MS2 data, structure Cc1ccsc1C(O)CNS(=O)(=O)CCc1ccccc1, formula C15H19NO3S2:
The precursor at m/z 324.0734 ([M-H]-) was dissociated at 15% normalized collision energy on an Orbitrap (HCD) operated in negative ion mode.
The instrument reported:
[58.0291, 318], [64.9695, 805], [72.0083, 63], [75.9854, 387], [121.9906, 76], [156.0475, 268], [220.0090, 999], [324.0710, 124]
